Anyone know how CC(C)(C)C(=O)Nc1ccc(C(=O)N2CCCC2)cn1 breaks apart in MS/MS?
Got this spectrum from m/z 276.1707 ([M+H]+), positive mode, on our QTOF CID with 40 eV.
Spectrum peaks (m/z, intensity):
Large: [98.0603 [C5H8NO+]; 121.0400 [C6H5N2O+]; 123.0555 [C6H7N2O+]; 175.0870 [C10H11N2O+]; 192.1136 [C10H14N3O+]; 202.0980 [C11H12N3O+]]
Medium: [70.0289 [C3H4NO+]; 70.0653 [C4H8N+]; 106.0289 [C6H4NO+]; 124.0396; 131.0241 [C7H3N2O+]; 133.0401 [C7H5N2O+]; 193.0972 [C10H13N2O2+]; 276.1707 [C15H22N3O2+]]
Small: [78.0328 [C5H4N+]; 93.0439 [C5H5N2+]]
Ion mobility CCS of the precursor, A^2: 173.3
